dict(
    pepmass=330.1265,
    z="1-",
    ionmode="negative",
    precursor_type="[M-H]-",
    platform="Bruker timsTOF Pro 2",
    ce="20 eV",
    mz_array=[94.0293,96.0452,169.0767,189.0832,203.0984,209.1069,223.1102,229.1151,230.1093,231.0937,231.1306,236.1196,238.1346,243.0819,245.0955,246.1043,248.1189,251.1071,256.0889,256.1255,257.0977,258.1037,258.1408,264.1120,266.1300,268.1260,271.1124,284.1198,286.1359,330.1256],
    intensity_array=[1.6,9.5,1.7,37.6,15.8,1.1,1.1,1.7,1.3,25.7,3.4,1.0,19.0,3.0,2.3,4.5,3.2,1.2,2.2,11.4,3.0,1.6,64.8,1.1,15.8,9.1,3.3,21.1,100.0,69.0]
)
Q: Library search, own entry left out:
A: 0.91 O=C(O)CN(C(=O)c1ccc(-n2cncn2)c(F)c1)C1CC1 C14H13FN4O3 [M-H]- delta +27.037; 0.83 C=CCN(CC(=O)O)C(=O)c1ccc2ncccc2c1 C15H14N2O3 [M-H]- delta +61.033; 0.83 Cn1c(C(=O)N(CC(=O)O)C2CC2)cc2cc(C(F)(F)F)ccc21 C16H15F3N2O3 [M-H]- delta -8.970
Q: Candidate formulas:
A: C17H18FN3O3 (+1.7 ppm), C13H24ClF2NO4 (-7.3 ppm), C15H18ClN7 (+7.7 ppm), C11H23ClFN3O5 (+8.3 ppm); 54 CHNOPSFCl formulas within 10 ppm
Q: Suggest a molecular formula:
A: C17H18FN3O3
Q: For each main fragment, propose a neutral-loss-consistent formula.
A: 286.1359 C16H17FN3O-, 284.1198 C16H15FN3O-, 258.1408 C15H17FN3-, 231.0937 C13H12FN2O-, 189.0832 C11H10FN2-
Q: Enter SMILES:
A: c1(F)cc(C(=O)N(CC(=O)O)C2CC2)ccc1-n1nc(C)cc1C
